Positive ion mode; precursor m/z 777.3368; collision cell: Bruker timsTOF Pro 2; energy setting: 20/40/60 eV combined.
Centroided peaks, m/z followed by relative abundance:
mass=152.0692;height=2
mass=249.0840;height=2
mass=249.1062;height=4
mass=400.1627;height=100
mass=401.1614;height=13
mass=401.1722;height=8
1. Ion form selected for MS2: [2M+Na]+
2. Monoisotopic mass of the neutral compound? 377.1739
3. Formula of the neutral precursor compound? C22H23N3O3
4. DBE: 13
5. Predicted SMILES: O=C(O)C1CCCN(C(=O)CCc2nc3ccccc3n2-c2ccccc2)C1
